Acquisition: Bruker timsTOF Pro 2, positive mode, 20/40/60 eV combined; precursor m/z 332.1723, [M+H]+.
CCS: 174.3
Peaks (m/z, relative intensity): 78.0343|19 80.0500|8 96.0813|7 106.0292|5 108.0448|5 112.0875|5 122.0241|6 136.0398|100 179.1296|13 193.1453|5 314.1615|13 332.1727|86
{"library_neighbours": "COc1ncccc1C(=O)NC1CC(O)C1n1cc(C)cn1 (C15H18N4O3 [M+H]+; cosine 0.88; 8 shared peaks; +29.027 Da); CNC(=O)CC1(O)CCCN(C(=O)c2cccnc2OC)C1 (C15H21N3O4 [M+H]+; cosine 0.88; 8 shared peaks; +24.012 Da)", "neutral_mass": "331.1644", "formula": "C16H21N5O3", "name": "1-(2-methoxypyridine-3-carbonyl)-3-[(4-methyl-4H-1,2,4-triazol-3-yl)methyl]piperidin-3-ol", "smiles": "COc1ncccc1C(=O)N1CCCC(O)(Cc2nncn2C)C1"}
